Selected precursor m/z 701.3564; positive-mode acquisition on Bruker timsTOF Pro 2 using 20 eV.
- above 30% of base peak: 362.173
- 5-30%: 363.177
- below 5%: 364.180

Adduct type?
[2M+Na]+
Best-fit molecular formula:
C21H25NO3
What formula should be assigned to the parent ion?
C42H50N2NaO6+
Key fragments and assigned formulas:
362.173 C21H25NNaO3+
